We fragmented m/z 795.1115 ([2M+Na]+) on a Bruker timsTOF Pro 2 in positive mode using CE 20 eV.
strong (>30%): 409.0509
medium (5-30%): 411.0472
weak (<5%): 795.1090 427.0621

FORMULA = C18H15ClN4O2S
